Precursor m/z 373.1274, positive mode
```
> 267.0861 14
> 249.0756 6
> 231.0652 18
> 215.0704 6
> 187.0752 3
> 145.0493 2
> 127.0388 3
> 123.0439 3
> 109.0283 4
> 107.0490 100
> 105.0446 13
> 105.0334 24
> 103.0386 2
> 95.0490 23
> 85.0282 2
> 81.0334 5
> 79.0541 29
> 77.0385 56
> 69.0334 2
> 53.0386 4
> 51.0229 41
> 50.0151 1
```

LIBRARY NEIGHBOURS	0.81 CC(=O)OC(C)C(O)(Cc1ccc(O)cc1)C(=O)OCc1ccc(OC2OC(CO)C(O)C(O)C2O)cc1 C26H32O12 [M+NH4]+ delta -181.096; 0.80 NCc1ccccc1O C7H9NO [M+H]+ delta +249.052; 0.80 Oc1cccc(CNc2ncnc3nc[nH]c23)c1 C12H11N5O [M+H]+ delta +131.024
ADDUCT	[M+H-H2O]+
CANDIDATE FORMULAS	C16H26F4O2S2 (-0.9 ppm), C15H31ClO5S2 (+1.4 ppm), C20H22O8 (-2.0 ppm), C16H27ClN4OS2 (-2.0 ppm), C16H23F5O3S (+4.8 ppm); 76 CHNOPSFCl formulas within 5 ppm
FORMULA	C20H22O8
FRAGMENTS	267.0861 C13H15O6+, 231.0652 C13H11O4+, 107.0490 C7H7O+, 105.0334 C7H5O+, 95.0490 C6H7O+, 79.0541 C6H7+, 77.0385 C6H5+, 51.0229 C4H3+
CLASS	Organooxygen compounds / Carbohydrates and carbohydrate conjugates
NP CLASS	Shikimates and Phenylpropanoids / Phenolic acids (C6-C1)
NAME	Populin
SMILES	O=C(OCC1OC(Oc2ccccc2CO)C(O)C(O)C1O)c1ccccc1
MAIN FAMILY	Salicaceae
INSTRUMENT	Orbitrap ID-X, MSn scans merged into one pseudo-MS2
COLLISION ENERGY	NCE 15/20/40/60 merged
